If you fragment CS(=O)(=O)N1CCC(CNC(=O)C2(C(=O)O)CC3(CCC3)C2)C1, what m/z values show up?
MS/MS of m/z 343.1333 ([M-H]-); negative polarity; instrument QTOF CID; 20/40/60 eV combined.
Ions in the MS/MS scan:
299.1442[100%] <C14H23N2O3S-> | 221.1662[28%] <C13H21N2O-> | 138.0929[27%] <C8H12NO-> | 93.9974[11%] <CH4NO2S-> | 78.9866[9%] <CH3O2S-> | 343.1344[7%] <C15H23N2O5S->
Collision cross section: 178.9
